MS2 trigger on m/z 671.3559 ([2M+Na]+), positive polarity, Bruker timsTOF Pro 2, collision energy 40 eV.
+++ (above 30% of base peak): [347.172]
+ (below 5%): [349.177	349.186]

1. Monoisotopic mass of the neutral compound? 324.1838
2. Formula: C20H24N2O2
